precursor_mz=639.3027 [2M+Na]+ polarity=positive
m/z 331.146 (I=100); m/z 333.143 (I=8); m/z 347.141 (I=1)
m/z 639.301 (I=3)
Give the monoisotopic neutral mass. 308.1558
Q: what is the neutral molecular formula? C16H24N2O2S
Formula, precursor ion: C32H48N4NaO4S2+
Instrument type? Bruker timsTOF Pro 2
Energy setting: 20 eV
Collision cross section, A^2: 261.4
